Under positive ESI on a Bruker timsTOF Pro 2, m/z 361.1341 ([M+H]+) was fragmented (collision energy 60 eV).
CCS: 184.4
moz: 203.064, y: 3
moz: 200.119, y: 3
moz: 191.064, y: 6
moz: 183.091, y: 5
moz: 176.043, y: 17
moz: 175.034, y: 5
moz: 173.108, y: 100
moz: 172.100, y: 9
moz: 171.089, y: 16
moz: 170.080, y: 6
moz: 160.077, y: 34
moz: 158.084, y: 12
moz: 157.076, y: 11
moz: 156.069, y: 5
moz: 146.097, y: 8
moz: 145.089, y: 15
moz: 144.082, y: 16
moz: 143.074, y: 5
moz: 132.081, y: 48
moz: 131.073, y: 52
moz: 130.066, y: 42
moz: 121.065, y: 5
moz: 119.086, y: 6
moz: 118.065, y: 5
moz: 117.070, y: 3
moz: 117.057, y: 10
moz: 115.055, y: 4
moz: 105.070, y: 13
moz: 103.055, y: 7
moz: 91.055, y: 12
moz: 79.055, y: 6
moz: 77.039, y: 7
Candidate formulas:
C17H20N4O3S (+3.4 ppm), C16H19F3N2O4 (-8.0 ppm), C18H21N2O4P (+8.1 ppm), C15H25ClF3O2P (+9.8 ppm); 96 CHNOPSFCl formulas within 10 ppm
Suggest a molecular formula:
C17H20N4O3S
SMILES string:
CCCc1nc(CS(=O)(=O)c2nccn2-c2cc(C)cc(C)c2)no1
